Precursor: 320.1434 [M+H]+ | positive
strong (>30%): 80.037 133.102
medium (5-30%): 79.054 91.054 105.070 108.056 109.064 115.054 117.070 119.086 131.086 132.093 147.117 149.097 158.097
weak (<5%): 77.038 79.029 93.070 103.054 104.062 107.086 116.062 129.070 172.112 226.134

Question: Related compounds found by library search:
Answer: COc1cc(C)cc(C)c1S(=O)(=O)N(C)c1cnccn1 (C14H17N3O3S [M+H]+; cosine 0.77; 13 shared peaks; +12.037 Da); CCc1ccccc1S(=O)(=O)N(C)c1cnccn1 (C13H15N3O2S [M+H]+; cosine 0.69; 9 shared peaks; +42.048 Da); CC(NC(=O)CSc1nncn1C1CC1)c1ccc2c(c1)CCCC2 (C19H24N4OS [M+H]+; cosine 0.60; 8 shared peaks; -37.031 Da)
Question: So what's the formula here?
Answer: C16H21N3O2S
Question: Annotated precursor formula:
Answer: C16H22N3O2S+
Question: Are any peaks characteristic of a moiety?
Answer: 77.038 = phenyl
Question: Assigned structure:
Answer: Cc1c(C)c(C)c(S(=O)(=O)N(C)c2cnccn2)c(C)c1C
Question: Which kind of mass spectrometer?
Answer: Bruker timsTOF Pro 2
Question: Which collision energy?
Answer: 60 eV
Question: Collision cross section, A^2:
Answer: 177.4
